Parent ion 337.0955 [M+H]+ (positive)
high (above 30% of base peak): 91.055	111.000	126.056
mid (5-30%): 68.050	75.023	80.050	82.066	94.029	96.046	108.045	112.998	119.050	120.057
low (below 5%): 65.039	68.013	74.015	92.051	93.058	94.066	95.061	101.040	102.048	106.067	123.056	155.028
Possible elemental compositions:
C16H17ClN2O4 (+1.6 ppm), C10H18F2O10 (+4.2 ppm), C10H17F4N2O4P (+6.0 ppm), C9H22ClFN4O2S2 (+7.6 ppm), C8H22FN4O3PS2 (+8.1 ppm); 95 CHNOPSFCl formulas within 10 ppm
So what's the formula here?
C16H17ClN2O4
Main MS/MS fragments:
126.056 C6H8NO2+, 111.000 C6H4Cl+, 91.055 C7H7+
Deduced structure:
CC(Oc1ccccc1Cl)C(=O)N1CC(c2cc(CO)on2)C1
Which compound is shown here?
2-(2-chlorophenoxy)-1-{3-[5-(hydroxymethyl)-1,2-oxazol-3-yl]azetidin-1-yl}propan-1-one
Instrument:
Bruker timsTOF Pro 2
Which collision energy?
60 eV
CCS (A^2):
178.1
